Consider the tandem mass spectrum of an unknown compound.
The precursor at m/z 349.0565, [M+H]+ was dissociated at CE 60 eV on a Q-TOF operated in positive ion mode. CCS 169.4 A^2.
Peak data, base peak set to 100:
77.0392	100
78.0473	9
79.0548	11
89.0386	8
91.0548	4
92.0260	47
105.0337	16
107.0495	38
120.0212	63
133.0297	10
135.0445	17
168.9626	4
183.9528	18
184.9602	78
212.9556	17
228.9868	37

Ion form [M+H]+; neutral M computed as 349.0565 - 1.0073 = 348.0492.
Elemental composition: C13H18BrFN2O3, +2.1 ppm, RDBE 5.
My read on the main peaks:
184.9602 C7H6BrO+, loss of C6H13FN2O2
135.0445 C8H7O2+, loss of C5H12BrFN2O
107.0495 C7H7O+, loss of C6H12BrFN2O2; hydroxybenzyl
105.0337 C7H5O+, loss of C6H14BrFN2O2
89.0386 C7H5+, loss of C6H14BrFN2O3
The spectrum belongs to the C13H18BrFN2O3 compound COc1cc(CNC(=O)NCCCF)cc(Br)c1OC.
